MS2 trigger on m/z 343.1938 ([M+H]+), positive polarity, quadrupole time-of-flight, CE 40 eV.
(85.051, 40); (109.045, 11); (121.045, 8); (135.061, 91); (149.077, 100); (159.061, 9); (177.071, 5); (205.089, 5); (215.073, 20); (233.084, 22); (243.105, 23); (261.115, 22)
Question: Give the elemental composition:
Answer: C19H23FN4O
Question: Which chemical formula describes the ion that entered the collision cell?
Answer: C19H24FN4O+
Question: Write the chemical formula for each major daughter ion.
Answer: 149.077 C10H10F+; 135.061 C9H8F+; 85.051 C2H5N4+
Question: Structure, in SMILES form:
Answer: O=C(Nc1ncn(C2CCCCC2)n1)C1(c2cccc(F)c2)CCC1
